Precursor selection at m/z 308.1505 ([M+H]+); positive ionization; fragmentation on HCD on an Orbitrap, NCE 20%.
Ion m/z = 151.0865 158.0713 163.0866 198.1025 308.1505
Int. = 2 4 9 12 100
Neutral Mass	307.1433
Formula	C17H17N5O
Fragments	198.1025 C12H12N3+, 163.0866 C9H11N2O+, 158.0713 C9H8N3+
Rdbe	12
Smiles	Cc1ccc(=O)n(CC2CN(c3cnc4ccccc4n3)C2)n1
